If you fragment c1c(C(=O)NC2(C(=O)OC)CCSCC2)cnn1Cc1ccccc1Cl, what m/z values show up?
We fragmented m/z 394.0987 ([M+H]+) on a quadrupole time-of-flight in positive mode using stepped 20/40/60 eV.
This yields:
STRONG (>30%): 125.016 [C7H6Cl+]	219.033 [C11H8ClN2O+] | MEDIUM (5-30%): 394.099 [C18H21ClN3O3S+] | WEAK (<5%): 89.039 [C7H5+]	334.078 [C16H17ClN3OS+]	362.072 [C17H17ClN3O2S+]
CCS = 192.3
